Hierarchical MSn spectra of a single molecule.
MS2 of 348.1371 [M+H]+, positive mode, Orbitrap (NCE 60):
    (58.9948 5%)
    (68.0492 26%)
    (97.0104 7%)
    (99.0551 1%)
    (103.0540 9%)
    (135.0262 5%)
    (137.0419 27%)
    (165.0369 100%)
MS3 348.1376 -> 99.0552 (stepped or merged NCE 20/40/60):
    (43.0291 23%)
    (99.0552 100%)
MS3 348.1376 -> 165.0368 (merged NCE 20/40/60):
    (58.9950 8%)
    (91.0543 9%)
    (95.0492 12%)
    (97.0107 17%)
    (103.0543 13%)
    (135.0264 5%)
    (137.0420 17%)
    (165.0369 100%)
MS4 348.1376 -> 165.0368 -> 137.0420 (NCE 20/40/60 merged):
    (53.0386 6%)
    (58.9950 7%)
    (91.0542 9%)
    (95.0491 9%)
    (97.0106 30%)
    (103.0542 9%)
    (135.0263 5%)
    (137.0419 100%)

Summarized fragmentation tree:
C17H22N3O3S+ -(C13H15NO2S)-> C4H7N2O+
C17H22N3O3S+ -(C8H13N3O2)-> C9H9OS+ -(CO)-> C8H9S+
Provide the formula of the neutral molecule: C17H21N3O3S. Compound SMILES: N1(C(=O)c2csc3c2CCCC3)CC(O)CC1c1nnc(CC)o1.
